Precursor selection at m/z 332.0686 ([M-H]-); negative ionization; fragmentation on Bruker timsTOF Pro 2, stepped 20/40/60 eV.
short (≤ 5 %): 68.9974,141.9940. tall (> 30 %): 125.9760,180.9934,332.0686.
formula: C13H14F3N3O2S
smiles: c1(CNc2nnc(CC(F)(F)F)s2)cccc(OC)c1OC
